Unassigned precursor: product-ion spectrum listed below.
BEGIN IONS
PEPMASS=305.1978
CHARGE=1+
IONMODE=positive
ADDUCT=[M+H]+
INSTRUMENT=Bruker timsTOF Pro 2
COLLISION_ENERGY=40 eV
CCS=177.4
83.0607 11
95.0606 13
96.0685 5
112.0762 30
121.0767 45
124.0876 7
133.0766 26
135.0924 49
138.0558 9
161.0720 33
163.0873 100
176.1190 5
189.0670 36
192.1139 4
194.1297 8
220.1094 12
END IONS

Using [M+H]+, the arithmetic 305.1978 - 1.0073 gives 304.1905 Da for M.
10 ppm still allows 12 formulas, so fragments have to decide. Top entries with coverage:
C9H24N10S -0.3 ppm, 48%
C16H24N4O2 +2.0 ppm, 100%
C11H25ClN8 +4.8 ppm, 46%
C9H21FN10O +7.0 ppm, 45%
Evidence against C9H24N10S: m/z 176.1190 is matched only by C10H14N3+ from C16H24N4O2.
Fragment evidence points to C16H24N4O2; deviation +2.0 ppm, 7 rings plus double bonds.
Going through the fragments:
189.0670 C10H9N2O2+, loss of C6H16N2
163.0873 C9H11N2O+, loss of C7H14N2O
161.0720 C9H9N2O+, loss of C7H16N2O
135.0924 C8H11N2+, loss of C8H14N2O2
121.0767 C7H9N2+, loss of C9H16N2O2
It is (2S,3S)-1-methyl-2-(1-methyl-1H-imidazol-2-yl)-6-oxo-N-(pent-2-en-1-yl)piperidine-3-carboxamide, C16H24N4O2; SMILES string CCC=CCNC(=O)C1CCC(=O)N(C)C1c1nccn1C.
Isomers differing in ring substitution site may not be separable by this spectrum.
